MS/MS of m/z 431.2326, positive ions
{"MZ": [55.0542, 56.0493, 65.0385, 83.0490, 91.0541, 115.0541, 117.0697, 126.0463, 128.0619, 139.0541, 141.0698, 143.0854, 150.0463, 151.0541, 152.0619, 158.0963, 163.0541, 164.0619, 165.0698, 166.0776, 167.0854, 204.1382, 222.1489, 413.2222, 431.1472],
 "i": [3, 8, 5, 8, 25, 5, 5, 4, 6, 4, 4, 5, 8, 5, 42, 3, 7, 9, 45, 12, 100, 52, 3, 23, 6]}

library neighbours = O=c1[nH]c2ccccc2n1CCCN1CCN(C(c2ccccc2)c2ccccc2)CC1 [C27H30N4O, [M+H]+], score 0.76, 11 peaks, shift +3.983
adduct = [M+H]+
candidate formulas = C18H40FN2O2PS2 (+0.1 ppm), C27H30N2O3 (-0.7 ppm), C16H35FN4O6S (-1.9 ppm), C21H35ClF4O2 (-2.0 ppm), C18H39ClN2O5S (-3.5 ppm); 56 CHNOPSFCl formulas within 5 ppm
formula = C27H30N2O3
neutral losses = H2O (water) to 413.2222
smiles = O=C(NCC(O)(c1ccccc1)C1CCOCC1)NC(c1ccccc1)c1ccccc1
instrument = Orbitrap ID-X, MSn scans merged into one pseudo-MS2
collision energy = NCE 15/20/30/40/60 merged
